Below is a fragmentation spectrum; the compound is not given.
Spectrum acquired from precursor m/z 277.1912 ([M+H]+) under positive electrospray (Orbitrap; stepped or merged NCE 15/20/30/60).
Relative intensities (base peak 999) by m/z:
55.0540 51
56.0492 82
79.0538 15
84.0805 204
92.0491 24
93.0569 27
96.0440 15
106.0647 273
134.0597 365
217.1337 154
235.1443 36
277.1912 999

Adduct [M+H]+ -> M = 277.1912 - 1.0073 = 276.1839 Da
At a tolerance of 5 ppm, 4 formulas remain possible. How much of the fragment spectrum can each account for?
C16H24N2O2 +0.5 ppm, 72%
C9H24N8S -2.0 ppm, 27%
C13H25FN2O3 -3.6 ppm, 27%
C11H25ClN6 +3.6 ppm, 39%
Preferred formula C16H24N2O2 -- +0.5 ppm, RDBE 6, strongest fragment support.
Interpretation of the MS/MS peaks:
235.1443 C13H19N2O2+, loss of propene (C3H6)
217.1337 C13H17N2O+, loss of C3H8O
134.0597 C8H8NO+, loss of C8H17NO
106.0647 C7H8N+, loss of C9H17NO2
84.0805 C5H10N+, loss of C11H15NO2; tetrahydropyridinium (piperidine type)
56.0492 C3H6N+, loss of C13H19NO2
55.0540 C4H7+, loss of C12H18N2O2
The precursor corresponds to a C16H24N2O2 species with structure CC(C)OC1CCN(C(=O)CCc2cccnc2)CC1.
